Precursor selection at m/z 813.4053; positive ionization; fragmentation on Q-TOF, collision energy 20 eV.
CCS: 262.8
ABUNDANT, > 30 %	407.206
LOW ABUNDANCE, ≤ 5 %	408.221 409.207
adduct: [2M+H]+
formula: C21H25F3N4O
rdbe: 10
